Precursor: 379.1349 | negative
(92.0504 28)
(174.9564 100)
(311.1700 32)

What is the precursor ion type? [M-H]-
Formulas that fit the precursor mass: C19H20N6OS (+0.6 ppm), C14H27ClF2O7 (+2.2 ppm), C14H24N2O10 (-2.4 ppm), C13H27F2O8P (+2.7 ppm), C16H26F2N2O2S2 (+4.7 ppm); 57 CHNOPSFCl formulas within 5 ppm
Which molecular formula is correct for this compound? C19H20N6OS
Annotated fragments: 92.0504 C6H6N-
IHD? 13
Proposed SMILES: O=C(CN1CCN(c2ccnc(-c3nccs3)n2)CC1)Nc1ccccc1
Which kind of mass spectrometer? Orbitrap ID-X
Energy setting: 30% (normalized)
